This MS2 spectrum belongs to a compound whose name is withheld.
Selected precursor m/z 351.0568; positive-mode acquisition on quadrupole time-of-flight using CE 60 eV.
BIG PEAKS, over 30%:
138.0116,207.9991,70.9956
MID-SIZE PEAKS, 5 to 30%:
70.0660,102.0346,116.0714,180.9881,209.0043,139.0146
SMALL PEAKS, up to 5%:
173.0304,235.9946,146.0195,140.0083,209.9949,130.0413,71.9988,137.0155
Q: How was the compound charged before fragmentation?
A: [M+H]+
Q: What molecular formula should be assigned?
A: C16H15ClN2O3S
Q: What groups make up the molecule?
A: carboxylic acid, amide, benzene ring, pyrrolidine, thiazole, aryl chloride
Q: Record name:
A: (2R)-1-{2-[2-(2-chlorophenyl)-1,3-thiazol-4-yl]acetyl}pyrrolidine-2-carboxylic acid
Q: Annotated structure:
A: O=C(O)C1CCCN1C(=O)Cc1csc(-c2ccccc2Cl)n1
